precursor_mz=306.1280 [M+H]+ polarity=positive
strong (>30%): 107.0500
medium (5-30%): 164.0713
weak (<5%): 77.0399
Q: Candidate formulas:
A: C15H19N3O2S (+3.0 ppm), C12H23ClF3NS (+5.0 ppm), C12H17F2N3O4 (+6.6 ppm), C8H20FN3O8 (-8.9 ppm), C12H15N7O3 (-9.5 ppm); 41 CHNOPSFCl formulas within 10 ppm
Q: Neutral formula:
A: C15H19N3O2S
Q: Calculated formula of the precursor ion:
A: C15H20N3O2S+
Q: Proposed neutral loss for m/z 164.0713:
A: C6H10N2S
Q: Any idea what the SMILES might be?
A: CCc1nc(CNCc2ccc(OCC(N)=O)cc2)cs1
Q: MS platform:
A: Bruker timsTOF Pro 2
Q: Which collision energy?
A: 40 eV
Q: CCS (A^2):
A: 167.1
